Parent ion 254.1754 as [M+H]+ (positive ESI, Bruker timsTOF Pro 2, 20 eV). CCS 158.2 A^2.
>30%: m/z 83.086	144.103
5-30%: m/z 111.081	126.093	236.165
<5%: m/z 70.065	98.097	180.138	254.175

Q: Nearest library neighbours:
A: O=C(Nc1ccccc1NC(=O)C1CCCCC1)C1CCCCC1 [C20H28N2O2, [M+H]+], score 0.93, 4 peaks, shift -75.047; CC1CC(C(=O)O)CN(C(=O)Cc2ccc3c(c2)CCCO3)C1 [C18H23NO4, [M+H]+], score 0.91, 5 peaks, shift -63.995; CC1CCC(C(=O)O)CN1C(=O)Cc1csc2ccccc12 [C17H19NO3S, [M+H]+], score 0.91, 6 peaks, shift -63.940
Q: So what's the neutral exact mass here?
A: 253.1678
Q: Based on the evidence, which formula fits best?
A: C14H23NO3
Q: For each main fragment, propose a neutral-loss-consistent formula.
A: 236.165 C14H22NO2+; 144.103 C7H14NO2+; 126.093 C7H12NO+; 111.081 C7H11O+; 83.086 C6H11+
Q: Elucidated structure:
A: C(=O)(O)C(C)CN(C(=O)C1CCCCC1)C1CC1
